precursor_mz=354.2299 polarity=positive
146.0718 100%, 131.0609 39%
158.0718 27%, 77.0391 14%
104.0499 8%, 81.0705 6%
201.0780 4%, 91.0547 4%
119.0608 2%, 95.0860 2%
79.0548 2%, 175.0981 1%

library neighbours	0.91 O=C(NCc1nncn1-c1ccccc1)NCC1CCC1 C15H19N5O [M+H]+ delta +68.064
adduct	[M+H]+
formula	C20H27N5O
fragments	158.0718 C9H8N3+; 146.0718 C8H8N3+; 77.0391 C6H5+
rdbe	10
smiles	CC1(C)C2CCC1(C)C(NC(=O)NCc1nncn1-c1ccccc1)C2
instrument	Bruker timsTOF Pro 2
collision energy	60 eV
ccs	194.4
